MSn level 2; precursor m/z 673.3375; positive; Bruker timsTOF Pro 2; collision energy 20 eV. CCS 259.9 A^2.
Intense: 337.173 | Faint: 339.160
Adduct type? [2M+H]+. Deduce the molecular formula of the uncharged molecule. C18H22F2N2O2.
